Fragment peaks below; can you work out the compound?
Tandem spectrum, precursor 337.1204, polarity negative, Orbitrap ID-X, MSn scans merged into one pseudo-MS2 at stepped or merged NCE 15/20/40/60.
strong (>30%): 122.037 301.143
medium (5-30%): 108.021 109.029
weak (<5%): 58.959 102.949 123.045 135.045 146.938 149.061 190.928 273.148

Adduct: [M+Cl]-
Neutral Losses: ClH (hydrogen chloride) to 301.143
Formula: C18H22O4
Name: Masoprocol
Smiles: CC(Cc1ccc(O)c(O)c1)C(C)Cc1ccc(O)c(O)c1
Main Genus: Larrea
